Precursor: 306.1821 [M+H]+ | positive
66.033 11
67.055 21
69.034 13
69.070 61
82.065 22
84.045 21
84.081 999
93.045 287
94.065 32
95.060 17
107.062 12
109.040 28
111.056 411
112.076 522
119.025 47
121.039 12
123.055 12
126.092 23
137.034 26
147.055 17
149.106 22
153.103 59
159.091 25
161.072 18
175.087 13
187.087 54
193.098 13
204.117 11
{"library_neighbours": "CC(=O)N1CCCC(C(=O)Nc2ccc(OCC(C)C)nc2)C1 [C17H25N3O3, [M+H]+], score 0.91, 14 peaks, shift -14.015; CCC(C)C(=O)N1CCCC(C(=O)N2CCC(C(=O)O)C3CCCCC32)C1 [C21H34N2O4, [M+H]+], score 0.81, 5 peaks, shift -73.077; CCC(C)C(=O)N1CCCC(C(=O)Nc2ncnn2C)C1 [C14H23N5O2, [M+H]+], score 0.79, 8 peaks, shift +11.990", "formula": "C16H23N3O3", "fragments": "112.076 C6H10NO+; 111.056 C5H7N2O+; 84.081 C5H10N+", "groups": "amide, pyridine, piperidine", "smiles": "CCCn1cc(NC(=O)C2CCCN(C(C)=O)C2)ccc1=O", "instrument": "Bruker timsTOF Pro 2", "collision_energy": "60 eV", "ccs": "173.8"}
